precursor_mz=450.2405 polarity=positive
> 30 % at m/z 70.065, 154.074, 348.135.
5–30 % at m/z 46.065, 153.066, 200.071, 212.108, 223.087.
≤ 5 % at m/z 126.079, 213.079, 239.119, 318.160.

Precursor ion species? [M+H]+. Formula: C26H31N3O4. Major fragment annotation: 348.135 C20H18N3O3+; 154.074 C7H10N2O2+; 70.065 C4H8N+. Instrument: Orbitrap ID-X. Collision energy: NCE 60%.
